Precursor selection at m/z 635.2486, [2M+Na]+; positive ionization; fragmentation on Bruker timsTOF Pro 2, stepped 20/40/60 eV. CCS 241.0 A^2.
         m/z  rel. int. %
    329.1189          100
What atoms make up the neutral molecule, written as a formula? C15H16F2N4O. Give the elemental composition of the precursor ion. C30H32F4N8NaO2+.
